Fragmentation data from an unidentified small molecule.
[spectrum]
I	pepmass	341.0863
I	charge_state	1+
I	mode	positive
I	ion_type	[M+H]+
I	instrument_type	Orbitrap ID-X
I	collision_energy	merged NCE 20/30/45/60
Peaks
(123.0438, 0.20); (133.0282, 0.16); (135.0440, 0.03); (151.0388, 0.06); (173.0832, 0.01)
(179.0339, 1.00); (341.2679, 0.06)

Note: [M+H]+ assumed; M = 341.0863 - 1.0073 = 340.0790 Da.
49 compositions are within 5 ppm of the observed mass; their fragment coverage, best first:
C11H12F4N4O4 -1.3 ppm, 100%
C10H13N8O4P -2.1 ppm, 100%
C15H16O9 -1.2 ppm, 99%
Coverage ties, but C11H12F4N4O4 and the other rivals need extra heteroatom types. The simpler C15H16O9 is right (-1.2 ppm; RDBE 8).
Major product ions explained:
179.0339 C9H7O4+, loss of an anhydrohexose (C6H10O5)
151.0388 C8H7O3+, loss of C7H10O6
133.0282 C8H5O2+, loss of C7H12O7
Natural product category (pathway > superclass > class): Shikimates and Phenylpropanoids / Coumarins / Simple coumarins
The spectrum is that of Cichoriin, C15H16O9, SMILES O=c1ccc2cc(O)c(OC3OC(CO)C(O)C(O)C3O)cc2o1.
